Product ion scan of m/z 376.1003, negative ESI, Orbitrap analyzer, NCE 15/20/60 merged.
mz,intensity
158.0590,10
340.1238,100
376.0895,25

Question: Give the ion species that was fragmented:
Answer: [M+Cl]-
Question: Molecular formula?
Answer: C17H19N5OS
Question: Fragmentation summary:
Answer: 340.1238 C17H18N5OS-
Question: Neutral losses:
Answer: ClH (hydrogen chloride) to 340.1238
Question: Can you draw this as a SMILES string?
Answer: s1ccc(C(CNc2ncnc3ncccc23)N2CCOCC2)c1
